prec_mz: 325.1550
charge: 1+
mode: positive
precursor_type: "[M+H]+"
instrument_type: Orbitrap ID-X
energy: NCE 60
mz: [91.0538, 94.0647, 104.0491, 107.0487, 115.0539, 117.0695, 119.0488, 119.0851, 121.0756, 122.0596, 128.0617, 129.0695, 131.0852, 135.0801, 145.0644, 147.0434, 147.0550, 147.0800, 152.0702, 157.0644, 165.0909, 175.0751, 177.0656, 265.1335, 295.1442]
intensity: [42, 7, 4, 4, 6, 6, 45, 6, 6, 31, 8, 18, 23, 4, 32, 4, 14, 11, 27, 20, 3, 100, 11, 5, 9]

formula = C19H20N2O3
smiles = O=C(Nc1cnc2c(c1)COCC2)c1cccc(C2CCOC2)c1
